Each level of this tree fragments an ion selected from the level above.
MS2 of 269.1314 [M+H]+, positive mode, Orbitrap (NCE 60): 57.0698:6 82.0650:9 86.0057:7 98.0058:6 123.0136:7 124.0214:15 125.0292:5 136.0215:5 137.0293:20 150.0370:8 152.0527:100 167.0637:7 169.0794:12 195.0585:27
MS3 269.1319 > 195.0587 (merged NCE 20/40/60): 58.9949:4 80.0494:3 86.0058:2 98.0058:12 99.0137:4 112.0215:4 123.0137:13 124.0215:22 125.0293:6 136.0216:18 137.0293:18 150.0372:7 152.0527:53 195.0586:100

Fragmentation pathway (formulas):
C13H21N2O2S+ -(C4H10O)-> C9H11N2OS+
- Identify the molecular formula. C13H20N2O2S
- Report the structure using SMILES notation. CC(C)(C)OC(=O)N1CCC(c2nccs2)CC1
